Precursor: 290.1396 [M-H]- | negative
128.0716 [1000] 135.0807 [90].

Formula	C16H21NO4
Fragments	135.0807 C9H11O-; 128.0716 C6H10NO2-
Groups	carboxylic acid; amide; methoxy; benzene ring; pyrrolidine
Smiles	COCc1cccc(CC(=O)N2CCCC2CC(=O)O)c1
Instrument	Bruker timsTOF Pro 2
Collision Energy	40 eV
Ccs	191.8
